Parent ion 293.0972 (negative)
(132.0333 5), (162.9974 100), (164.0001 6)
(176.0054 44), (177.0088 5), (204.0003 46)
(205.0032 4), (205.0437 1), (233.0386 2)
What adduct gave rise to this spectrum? [M-H]-. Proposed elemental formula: C14H18N2O3S. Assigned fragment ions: 204.0003 C9H4N2O2S-, 176.0054 C8H4N2OS-, 162.9974 C7H3N2OS-, 132.0333 C7H4N2O-. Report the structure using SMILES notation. CCOc1ccc2nc(SCC(=O)OC(C)C)[nH]c2c1. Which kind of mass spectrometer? Bruker timsTOF Pro 2. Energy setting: 40 eV. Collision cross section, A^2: 172.2.
